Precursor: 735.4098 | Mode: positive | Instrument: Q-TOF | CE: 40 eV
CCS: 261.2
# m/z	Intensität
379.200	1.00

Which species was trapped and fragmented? [2M+Na]+. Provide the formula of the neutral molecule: C21H28N2O3. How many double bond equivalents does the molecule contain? 9.
